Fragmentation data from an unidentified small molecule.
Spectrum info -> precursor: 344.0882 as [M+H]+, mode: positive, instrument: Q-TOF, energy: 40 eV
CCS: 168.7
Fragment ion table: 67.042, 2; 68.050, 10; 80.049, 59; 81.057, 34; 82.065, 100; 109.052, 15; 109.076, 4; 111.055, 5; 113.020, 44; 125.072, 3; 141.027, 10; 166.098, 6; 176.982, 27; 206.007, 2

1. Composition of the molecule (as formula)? C14H15F2N3O3S
2. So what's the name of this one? 1-(3,4-difluorobenzenesulfonyl)-4-(3-methyl-1,2,4-oxadiazol-5-yl)piperidine
3. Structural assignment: Cc1noc(C2CCN(S(=O)(=O)c3ccc(F)c(F)c3)CC2)n1
